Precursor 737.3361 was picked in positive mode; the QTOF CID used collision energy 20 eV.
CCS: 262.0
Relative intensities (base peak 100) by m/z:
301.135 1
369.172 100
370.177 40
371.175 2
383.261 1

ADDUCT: [2M+H]+
FORMULA: C20H21FN4O2
NAME: rac-4-(4-fluorophenyl)-N-[(1R,2R)-2-hydroxy-4-[(1H-imidazol-1-yl)methyl]cyclopentyl]-1H-pyrrole-3-carboxamide
SMILES: C1C(Cn2ccnc2)CC(O)C1NC(=O)c1c[nH]cc1-c1ccc(F)cc1
